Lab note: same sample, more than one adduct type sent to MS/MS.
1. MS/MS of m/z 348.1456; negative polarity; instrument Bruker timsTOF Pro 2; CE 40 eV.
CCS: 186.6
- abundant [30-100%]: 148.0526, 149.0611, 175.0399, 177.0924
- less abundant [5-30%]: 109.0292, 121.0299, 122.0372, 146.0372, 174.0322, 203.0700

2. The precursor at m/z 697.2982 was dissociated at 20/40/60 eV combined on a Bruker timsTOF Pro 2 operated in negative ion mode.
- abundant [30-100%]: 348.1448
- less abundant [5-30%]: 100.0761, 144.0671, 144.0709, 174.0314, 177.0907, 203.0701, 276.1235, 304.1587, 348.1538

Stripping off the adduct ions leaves 349.1529 from 348.1456 as [M-H]-, 349.1527 from 697.2982 as [2M-H]-.
formula: C18H23NO6
fragments: from the [M-H]- precursor, 177.0924 C11H13O2-, 175.0399 C10H7O3-, 174.0322 C10H6O3-, 149.0611 C9H9O2-, 148.0526 C9H8O2-
smiles: CCOc1cccc2c1OCC(C(=O)N1CCOC(CC(=O)O)C1)C2
name: 2-[4-(8-ethoxy-3,4-dihydro-2H-1-benzopyran-3-carbonyl)morpholin-2-yl]acetic acid
